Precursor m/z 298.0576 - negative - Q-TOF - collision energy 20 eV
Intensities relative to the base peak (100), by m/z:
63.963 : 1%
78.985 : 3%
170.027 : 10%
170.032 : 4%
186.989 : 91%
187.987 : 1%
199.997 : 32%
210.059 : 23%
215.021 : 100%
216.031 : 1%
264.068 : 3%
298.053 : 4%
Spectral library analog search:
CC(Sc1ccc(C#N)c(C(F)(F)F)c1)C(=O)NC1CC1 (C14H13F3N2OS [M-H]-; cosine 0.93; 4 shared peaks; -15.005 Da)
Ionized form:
[M-H]-
Candidate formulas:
C13H17NO3S2 (-0.4 ppm), C12H13NO8 (+2.5 ppm), C11H16F3NOS2 (+7.8 ppm); 44 CHNOPSFCl formulas within 10 ppm
Give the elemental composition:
C13H17NO3S2
Peak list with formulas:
215.021 C9H11O2S2-, 199.997 C8H8O2S2-, 186.989 C7H7O2S2-
Exam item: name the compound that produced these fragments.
2-[(4-methanesulfonylphenyl)sulfanyl]-N-(prop-2-en-1-yl)propanamide
Annotated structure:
C=CCNC(=O)C(C)Sc1ccc(S(C)(=O)=O)cc1
